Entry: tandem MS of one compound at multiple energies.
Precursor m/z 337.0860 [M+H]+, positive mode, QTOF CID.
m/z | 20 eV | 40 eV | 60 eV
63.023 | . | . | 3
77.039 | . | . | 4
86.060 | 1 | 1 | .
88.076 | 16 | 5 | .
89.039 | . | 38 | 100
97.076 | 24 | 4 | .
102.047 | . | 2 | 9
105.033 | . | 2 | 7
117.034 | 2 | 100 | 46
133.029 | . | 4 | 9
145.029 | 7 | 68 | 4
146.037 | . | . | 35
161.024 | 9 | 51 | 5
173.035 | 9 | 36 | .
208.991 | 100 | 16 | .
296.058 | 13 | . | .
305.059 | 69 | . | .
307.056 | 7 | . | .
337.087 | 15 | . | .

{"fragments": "305.059 C14H13N2O4S+; 296.058 C13H14NO5S+; 208.991 C9H5O4S+; 146.037 C9H6O2+; 145.029 C9H5O2+; 117.034 C8H5O+; 97.076 C5H9N2+; 88.076 C4H10NO+", "formula": "C15H16N2O5S", "smiles": "COCCN(CCC#N)S(=O)(=O)c1ccc2oc(=O)ccc2c1", "name": "N-(2-cyanoethyl)-N-(2-methoxyethyl)-2-oxo-2H-chromene-6-sulfonamide"}
